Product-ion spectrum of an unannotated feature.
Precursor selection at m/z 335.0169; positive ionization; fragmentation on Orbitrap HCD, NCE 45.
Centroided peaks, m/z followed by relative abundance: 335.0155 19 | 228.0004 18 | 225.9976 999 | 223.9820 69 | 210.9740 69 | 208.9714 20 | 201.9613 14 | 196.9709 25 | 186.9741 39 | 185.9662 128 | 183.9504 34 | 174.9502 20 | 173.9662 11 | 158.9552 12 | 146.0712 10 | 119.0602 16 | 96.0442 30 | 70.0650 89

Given [M+H]+, one obtains M = 335.0169 - 1.0073 = 334.0096 Da.
Elemental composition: C10H15BrN4O2S, -0.9 ppm, RDBE 5.
Which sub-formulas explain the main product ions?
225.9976 C8H9BrN3+, loss of C2H7NO2S
223.9820 C8H7BrN3+, loss of C2H9NO2S
185.9662 C5H5BrN3+, loss of C5H11NO2S
183.9504 C5H3BrN3+, loss of C5H13NO2S
70.0650 C4H8N+, loss of C6H8BrN3O2S; pyrrolinium (proline/pyrrolidine immonium)
Substructure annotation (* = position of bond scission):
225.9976 *C1CCN(c2ncc(Br)cn2)C1
223.9820 *C1CCN(c2ncc(Br)cn2)C1
70.0650 *C1CCN(*)C1
Identified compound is N-[1-(5-bromopyrimidin-2-yl)pyrrolidin-3-yl]-N-methylmethanesulfonamide; C10H15BrN4O2S; S(C)(=O)(=O)N(C)C1CCN(c2ncc(Br)cn2)C1
